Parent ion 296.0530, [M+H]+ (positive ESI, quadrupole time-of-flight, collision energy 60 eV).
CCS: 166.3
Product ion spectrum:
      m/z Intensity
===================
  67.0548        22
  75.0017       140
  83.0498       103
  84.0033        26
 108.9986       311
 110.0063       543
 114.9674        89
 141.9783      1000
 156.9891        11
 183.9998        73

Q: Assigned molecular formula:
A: C12H13N3O2S2
Q: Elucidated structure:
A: n1c(-c2ccsc2)nsc1NC(=O)C1COC(C)C1
